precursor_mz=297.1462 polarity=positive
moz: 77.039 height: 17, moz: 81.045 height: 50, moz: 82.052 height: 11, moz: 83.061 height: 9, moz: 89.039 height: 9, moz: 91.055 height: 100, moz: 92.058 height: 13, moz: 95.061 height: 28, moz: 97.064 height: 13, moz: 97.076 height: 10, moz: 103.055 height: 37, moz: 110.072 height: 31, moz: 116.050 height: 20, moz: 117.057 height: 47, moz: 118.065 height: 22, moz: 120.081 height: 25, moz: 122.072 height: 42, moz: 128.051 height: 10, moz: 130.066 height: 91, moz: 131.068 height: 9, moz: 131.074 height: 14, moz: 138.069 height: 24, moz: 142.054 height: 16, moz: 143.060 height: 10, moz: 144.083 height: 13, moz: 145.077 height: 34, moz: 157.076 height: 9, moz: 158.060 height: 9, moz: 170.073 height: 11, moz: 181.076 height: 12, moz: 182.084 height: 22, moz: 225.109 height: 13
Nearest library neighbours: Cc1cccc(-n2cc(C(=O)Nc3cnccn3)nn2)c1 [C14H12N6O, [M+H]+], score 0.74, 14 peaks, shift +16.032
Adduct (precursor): [M+H]+
Neutral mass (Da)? 296.1386
Formula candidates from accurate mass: C15H16N6O (+1.2 ppm), C11H21FN2O6 (+1.9 ppm), C14H26ClFOS (+4.2 ppm); 29 CHNOPSFCl formulas within 10 ppm
MolecularFormula: C15H16N6O
Interpreted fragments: 122.072 C6H8N3+; 110.072 C5H8N3+; 95.061 C5H7N2+; 91.055 C7H7+; 81.045 C4H5N2+
Functional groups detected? amide, benzene ring, pyrazole
SMILES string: Cc1cccc(-n2cc(C(=O)Nc3cc(C)nn3C)nn2)c1
Instrument: Bruker timsTOF Pro 2
Collision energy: 60 eV
Collision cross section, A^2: 178.6
